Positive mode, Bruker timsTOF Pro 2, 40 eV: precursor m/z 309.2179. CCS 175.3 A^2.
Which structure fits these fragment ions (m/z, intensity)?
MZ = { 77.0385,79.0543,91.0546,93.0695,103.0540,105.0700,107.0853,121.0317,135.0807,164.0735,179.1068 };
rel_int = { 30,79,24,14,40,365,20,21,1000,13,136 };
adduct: [M+H]+
formula: C17H28N2O3
smiles: CCOCc1cc(CN(C)CC2CC(O)CN2)ccc1OC
name: (3R,5S)-5-[({[3-(ethoxymethyl)-4-methoxyphenyl]methyl}(methyl)amino)methyl]pyrrolidin-3-ol
